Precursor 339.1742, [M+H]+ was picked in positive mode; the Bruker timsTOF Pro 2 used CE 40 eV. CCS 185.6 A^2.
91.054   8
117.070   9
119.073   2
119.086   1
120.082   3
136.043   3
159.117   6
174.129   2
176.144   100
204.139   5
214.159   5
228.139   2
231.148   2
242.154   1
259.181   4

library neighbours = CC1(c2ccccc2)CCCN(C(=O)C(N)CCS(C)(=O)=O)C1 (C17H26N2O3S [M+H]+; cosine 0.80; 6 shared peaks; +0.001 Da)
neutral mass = 338.1664
formula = C17H26N2O3S
fragments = 176.144 C12H18N+, 117.070 C9H9+, 91.054 C7H7+
diagnostic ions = 91.054 = benzyl/tropylium
smiles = CC1(C)CN(C(=O)C(N)CCS(C)(=O)=O)CC1c1ccccc1
